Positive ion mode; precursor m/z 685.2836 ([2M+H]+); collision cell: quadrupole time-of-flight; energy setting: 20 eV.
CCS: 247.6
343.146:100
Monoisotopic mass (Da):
342.1380
From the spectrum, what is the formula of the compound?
C19H19FN2O3
Count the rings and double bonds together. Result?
11
